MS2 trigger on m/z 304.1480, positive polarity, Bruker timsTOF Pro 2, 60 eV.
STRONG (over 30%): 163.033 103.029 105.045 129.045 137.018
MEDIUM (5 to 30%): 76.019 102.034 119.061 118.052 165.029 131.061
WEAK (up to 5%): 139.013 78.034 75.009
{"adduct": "[M+H]+", "formula": "C16H21N3OS", "smiles": "CC(Sc1cc(C#N)ccn1)C(=O)NC1CCCCC1C"}
